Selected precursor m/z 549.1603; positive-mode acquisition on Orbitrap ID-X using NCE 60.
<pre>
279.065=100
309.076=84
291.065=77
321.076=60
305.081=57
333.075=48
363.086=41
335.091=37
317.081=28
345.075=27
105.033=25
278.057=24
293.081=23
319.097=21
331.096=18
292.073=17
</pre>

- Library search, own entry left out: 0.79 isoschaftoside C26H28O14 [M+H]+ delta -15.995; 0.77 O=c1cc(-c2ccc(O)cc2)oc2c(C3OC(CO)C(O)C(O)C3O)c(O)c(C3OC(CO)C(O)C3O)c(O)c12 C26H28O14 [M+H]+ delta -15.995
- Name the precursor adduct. [M+H]+
- Monoisotopic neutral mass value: 548.1530
- Write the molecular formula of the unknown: C26H28O13
- Biosynthetic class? Shikimates and Phenylpropanoids > Flavonoids
- Structural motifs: phenol; alcohol; benzene ring
- Structural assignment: C1(O)C(c2c(O)c(C3OC(CO)C(O)C(O)C3O)c(O)c3c(=O)cc(-c4ccccc4)oc23)OCC(O)C1O
- Name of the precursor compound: Chrysin 6-C-glucoside 8-C-arabinoside
- Source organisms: Scutellaria baicalensis
